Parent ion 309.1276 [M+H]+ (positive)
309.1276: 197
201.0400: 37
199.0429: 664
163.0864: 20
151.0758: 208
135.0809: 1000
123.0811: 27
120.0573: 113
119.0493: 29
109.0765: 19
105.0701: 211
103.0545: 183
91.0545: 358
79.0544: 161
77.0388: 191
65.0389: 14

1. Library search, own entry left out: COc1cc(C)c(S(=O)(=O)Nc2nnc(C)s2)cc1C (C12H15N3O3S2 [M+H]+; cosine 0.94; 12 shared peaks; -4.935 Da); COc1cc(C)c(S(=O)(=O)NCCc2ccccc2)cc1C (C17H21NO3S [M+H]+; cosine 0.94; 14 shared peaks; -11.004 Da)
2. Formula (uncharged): C15H20N2O3S
3. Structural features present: methoxy, benzene ring, imidazole
4. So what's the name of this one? 2-ethyl-1-(4-methoxy-2,5-dimethylbenzenesulfonyl)-4-methyl-1H-imidazole
5. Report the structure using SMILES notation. CCc1nc(C)cn1S(=O)(=O)c1cc(C)c(OC)cc1C
6. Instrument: Bruker timsTOF Pro 2
7. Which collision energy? 20/40/60 eV combined
8. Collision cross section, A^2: 171.1
